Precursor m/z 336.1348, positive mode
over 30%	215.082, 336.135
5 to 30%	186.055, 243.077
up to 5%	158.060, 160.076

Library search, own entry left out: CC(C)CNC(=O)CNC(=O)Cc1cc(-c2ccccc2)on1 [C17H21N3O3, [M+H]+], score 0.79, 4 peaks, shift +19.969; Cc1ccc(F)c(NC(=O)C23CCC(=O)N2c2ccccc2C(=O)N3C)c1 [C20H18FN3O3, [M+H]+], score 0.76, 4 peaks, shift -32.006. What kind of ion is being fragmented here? [M+H]+. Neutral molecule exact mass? 335.1270. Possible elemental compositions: C10H19FN7O3P (+1.3 ppm), C19H17N3O3 (+1.6 ppm), C9H15F2N9O3 (+2.8 ppm), C19H20ClF2N (+6.8 ppm); 58 CHNOPSFCl formulas within 10 ppm. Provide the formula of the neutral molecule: C19H17N3O3. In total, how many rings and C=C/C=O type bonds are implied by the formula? 13. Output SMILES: Cc1nc(-c2ccccc2)oc1C(=O)NCC(=O)Nc1ccccc1. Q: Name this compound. 2-[(4-methyl-2-phenyl-1,3-oxazol-5-yl)formamido]-N-phenylacetamide. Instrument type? Bruker timsTOF Pro 2. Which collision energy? 20 eV. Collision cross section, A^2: 190.7.
